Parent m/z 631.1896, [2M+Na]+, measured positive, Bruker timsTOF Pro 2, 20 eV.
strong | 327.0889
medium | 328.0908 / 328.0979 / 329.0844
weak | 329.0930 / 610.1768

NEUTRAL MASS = 304.0994
FORMULA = C14H16N4O2S
PRECURSOR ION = C28H32N8NaO4S2+
RDBE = 9
